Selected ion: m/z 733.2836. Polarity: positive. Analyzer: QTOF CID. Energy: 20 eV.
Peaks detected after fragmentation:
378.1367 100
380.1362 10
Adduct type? [2M+Na]+. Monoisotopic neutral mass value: 355.1467. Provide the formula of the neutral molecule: C18H21N5OS. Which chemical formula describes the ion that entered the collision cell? C36H42N10NaO2S2+. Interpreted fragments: 378.1367 C18H21N5NaOS+.
